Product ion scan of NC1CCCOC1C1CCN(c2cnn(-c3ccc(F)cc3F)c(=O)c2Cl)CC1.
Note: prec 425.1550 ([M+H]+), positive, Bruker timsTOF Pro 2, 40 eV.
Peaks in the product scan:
{"msms": [
  {"mass_to_charge": 425.156, "I": 12, "label": "C20H24ClF2N4O2+"},
  {"mass_to_charge": 408.128, "I": 35, "label": "C20H21ClF2N3O2+"},
  {"mass_to_charge": 338.086, "I": 17, "label": "C19H14ClFN3+"},
  {"mass_to_charge": 336.070, "I": 6},
  {"mass_to_charge": 322.056, "I": 100, "label": "C15H11ClF2N3O+"},
  {"mass_to_charge": 296.039, "I": 13, "label": "C13H9ClF2N3O+"},
  {"mass_to_charge": 284.040, "I": 14, "label": "C12H9ClF2N3O+"},
  {"mass_to_charge": 270.025, "I": 39, "label": "C11H7ClF2N3O+"},
  {"mass_to_charge": 141.026, "I": 11},
  {"mass_to_charge": 137.096, "I": 6, "label": "C9H13O+"},
  {"mass_to_charge": 71.049, "I": 19, "label": "C4H7O+"}
]}
CCS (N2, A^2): 199.7
